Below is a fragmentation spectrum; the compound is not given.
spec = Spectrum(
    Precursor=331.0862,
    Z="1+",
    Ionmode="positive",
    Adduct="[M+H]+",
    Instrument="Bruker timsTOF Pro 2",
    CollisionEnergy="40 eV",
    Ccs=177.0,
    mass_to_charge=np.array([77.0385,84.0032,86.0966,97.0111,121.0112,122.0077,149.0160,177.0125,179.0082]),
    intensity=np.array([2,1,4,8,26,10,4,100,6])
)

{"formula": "C15H14N4O3S", "smiles": "O=C1CC(N(C(=O)c2cc(-c3cccs3)n[nH]2)C2CC2)C(=O)N1"}
